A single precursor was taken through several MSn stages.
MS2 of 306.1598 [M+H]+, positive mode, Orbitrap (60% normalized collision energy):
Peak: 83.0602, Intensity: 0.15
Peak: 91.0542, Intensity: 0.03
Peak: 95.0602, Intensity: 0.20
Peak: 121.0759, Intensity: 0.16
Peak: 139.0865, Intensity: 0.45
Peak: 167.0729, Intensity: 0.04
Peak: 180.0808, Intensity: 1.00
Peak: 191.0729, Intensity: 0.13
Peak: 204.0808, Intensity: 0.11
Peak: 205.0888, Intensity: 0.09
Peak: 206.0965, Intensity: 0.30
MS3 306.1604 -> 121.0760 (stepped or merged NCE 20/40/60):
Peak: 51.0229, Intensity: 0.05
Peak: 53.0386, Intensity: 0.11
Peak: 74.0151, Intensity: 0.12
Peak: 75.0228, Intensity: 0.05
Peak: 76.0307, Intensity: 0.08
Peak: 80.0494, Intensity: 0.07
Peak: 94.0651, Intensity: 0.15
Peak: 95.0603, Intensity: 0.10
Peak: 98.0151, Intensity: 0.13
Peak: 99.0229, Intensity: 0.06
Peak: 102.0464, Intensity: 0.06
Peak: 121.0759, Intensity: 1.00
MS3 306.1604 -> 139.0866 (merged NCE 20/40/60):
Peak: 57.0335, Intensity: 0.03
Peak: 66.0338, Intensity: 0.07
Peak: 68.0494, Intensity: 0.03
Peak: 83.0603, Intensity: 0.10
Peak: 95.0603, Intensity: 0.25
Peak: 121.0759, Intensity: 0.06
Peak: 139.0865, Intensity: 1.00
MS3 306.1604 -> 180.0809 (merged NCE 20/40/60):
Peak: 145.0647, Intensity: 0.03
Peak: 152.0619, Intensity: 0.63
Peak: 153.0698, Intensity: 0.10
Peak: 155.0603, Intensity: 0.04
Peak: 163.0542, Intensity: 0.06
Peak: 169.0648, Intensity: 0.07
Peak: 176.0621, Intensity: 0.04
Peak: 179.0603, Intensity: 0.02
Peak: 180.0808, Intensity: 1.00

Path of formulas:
C19H20N3O+ -(C12H11NO)-> C7H9N2+
C19H20N3O+ -(C12H9N)-> C7H11N2O+
C19H20N3O+ -(C6H10N2O)-> C13H10N+
{"formula": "C19H19N3O", "smiles": "Cc1ccn(CC(O)Cn2c3ccccc3c3ccccc32)n1"}
